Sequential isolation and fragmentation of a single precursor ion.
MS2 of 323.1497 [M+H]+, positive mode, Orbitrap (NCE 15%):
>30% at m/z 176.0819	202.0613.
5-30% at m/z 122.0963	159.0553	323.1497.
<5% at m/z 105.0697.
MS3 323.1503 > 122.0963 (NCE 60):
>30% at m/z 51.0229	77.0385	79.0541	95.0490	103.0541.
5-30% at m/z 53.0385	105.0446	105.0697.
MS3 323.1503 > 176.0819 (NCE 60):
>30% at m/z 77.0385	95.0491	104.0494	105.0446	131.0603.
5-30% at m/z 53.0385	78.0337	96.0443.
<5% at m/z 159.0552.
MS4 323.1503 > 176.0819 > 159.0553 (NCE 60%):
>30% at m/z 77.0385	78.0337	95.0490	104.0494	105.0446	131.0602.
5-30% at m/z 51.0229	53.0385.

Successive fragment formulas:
C18H19N4O2+ -(C10H7N3O2)-> C8H12N+
C18H19N4O2+ -(C9H9NO)-> C9H10N3O+ -(H3N)-> C9H7N2O+
formula: C18H18N4O2
smiles: c1cocc1-c1nccnc1CNC(=O)NCCc1ccccc1
